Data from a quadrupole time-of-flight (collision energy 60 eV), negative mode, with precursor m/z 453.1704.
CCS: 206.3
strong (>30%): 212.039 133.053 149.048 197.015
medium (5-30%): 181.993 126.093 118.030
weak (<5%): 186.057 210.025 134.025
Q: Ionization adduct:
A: [M+HCOO]-
Q: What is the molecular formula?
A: C20H28N2O5S
Q: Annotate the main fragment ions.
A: 212.039 C9H10NO3S-, 197.015 C8H7NO3S-, 181.993 C7H4NO3S-, 149.048 C8H7NO2-, 133.053 C8H7NO-, 126.093 C7H12NO-
Q: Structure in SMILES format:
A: CC(CC(=O)N1CCOc2ccc(S(C)(=O)=O)cc21)NC(=O)C1CCCCC1
